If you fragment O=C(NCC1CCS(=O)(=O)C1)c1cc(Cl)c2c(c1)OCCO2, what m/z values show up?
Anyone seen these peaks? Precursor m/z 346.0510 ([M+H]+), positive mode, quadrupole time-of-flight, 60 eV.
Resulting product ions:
77.039:6 "C6H5+"
112.980:49 "C5H2ClO+"
113.016:18 "C6H6Cl+"
140.975:100 "C6H2ClO2+"
169.006:35 "C8H6ClO2+"
170.984:5 "C7H4ClO3+"
197.000:38 "C9H6ClO3+"
200.033:4
CCS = 178.5
